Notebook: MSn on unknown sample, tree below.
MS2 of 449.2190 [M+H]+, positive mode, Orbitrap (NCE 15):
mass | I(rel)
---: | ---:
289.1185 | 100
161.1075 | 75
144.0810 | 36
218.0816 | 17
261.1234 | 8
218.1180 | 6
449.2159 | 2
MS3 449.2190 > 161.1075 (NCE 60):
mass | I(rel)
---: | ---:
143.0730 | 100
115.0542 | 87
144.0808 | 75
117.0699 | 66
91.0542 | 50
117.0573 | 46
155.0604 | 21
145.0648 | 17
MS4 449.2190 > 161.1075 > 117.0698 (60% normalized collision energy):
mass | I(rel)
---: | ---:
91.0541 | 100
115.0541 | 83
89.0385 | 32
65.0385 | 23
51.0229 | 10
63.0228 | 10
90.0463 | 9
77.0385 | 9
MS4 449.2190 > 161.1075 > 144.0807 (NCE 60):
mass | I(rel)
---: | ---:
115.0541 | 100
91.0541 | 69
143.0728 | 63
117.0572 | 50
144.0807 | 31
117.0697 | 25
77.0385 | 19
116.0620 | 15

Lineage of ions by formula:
C25H29N4O4+ -(C15H16N2O4)-> C10H13N2+ -(CH4N2)-> C9H9+
C25H29N4O4+ -(C15H16N2O4)-> C10H13N2+ -(H3N)-> C10H10N+
formula: C25H28N4O4
class: Organic acids and derivatives / Carboxylic acids and derivatives
smiles: c1cccc2[nH]cc(CCNC(=O)C(C)NC(=O)c3cc4c(OC)ccc(OC)c4n3C)c12
name: N-((2S)-1-((2-(1H-indol-3-yl)ethyl)amino)-1-oxopropan-2-yl)-4,7-dimethoxy-1-methyl-1H-indole-2-carboxamide
